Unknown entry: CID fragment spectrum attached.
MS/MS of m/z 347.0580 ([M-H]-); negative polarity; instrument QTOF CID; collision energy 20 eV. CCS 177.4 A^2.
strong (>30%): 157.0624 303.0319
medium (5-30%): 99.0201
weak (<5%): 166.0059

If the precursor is [M-H]-, then M = 347.0580 + 1.0073 = 348.0653 Da.
Note: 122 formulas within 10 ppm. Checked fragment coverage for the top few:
C10H13FN6O5S +0.2 ppm, 100%
C13H10ClFN8O +0.8 ppm, 100%
C12H10FN8O2P +1.3 ppm, 100%
C9H20N2O8S2 -2.4 ppm, 100%
C14H18Cl2N2O4 +2.6 ppm, 100%
Fragments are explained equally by C14H18Cl2N2O4 and C9H20N2O8S2; identified formula C14H18Cl2N2O4 (+2.6 ppm, RDBE 6).
Main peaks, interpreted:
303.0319 C12H13Cl2N2O3-, loss of C2H4O
166.0059 C8H5ClNO-, loss of C6H12ClNO3
157.0624 C6H9N2O3-, loss of C8H8Cl2O
Compound: 2-[(2,5-dichlorophenyl)formamido]-3-hydroxy-N-(1-hydroxypropan-2-yl)butanamide. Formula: C14H18Cl2N2O4. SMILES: CC(CO)NC(=O)C(NC(=O)c1cc(Cl)ccc1Cl)C(C)O.
